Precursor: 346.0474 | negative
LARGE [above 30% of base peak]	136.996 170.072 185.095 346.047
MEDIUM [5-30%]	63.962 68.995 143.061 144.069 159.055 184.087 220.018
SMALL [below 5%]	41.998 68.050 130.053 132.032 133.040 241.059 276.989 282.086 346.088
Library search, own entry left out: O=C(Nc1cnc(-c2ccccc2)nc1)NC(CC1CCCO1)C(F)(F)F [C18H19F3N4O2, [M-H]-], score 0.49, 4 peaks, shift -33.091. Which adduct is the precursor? [M-H]-. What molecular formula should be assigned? C13H12F3N3O3S. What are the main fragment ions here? 220.018 C9H6N3O2S-, 136.996 C3F3N2O-, 68.995 CF3-, 63.962 O2S-. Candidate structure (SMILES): CC1(NS(=O)(=O)c2ccc(-c3noc(C(F)(F)F)n3)cc2)CC1. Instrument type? Orbitrap ID-X. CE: NCE 20.
